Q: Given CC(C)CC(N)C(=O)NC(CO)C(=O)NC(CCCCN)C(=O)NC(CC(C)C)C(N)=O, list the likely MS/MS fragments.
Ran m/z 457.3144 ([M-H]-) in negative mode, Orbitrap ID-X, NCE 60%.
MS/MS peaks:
-----
41.9982 | 21.1
129.1028 | 45.1
139.0873 | 18.5
164.0952 | 14.5
186.1242 | 19.6
222.1605 | 33.1
239.1869 | 100.0
257.1977 | 26.4
-----
